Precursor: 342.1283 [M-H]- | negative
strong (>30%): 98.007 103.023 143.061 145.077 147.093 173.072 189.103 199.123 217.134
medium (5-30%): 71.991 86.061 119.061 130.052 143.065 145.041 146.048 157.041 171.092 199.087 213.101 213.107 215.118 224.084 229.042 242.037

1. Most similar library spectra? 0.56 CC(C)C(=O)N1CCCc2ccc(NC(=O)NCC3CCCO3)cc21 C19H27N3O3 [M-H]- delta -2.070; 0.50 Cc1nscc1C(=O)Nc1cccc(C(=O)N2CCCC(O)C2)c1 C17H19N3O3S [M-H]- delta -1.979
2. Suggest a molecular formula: C18H21N3O2S
3. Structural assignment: Cc1nscc1C(=O)N1CCCc2c(NC(=O)C(C)C)cccc21
4. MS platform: Bruker timsTOF Pro 2
5. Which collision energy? 60 eV
6. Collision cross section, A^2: 182.9
